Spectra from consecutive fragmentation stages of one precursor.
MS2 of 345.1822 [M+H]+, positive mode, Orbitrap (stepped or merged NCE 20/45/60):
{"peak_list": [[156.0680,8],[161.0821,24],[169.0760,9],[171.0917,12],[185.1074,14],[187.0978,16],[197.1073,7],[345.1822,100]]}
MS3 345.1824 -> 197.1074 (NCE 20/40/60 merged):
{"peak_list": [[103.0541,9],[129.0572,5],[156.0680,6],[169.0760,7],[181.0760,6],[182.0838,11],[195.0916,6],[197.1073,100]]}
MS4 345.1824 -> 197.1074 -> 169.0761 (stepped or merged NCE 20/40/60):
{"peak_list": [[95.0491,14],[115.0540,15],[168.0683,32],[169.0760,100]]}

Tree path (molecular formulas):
C20H21N6+ -(C7H8N4)-> C13H13N2+ -(C2H4)-> C11H9N2+
Predicted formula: C20H20N6
Proposed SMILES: Cc1cc(N2CC(n3c(C4CC4)nc4ccccc43)C2)n2nccc2n1
